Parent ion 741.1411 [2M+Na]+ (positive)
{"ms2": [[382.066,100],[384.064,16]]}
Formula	C17H17N3O2S2
Instrument	Bruker timsTOF Pro 2
Collision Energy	40 eV
Ccs	260.2
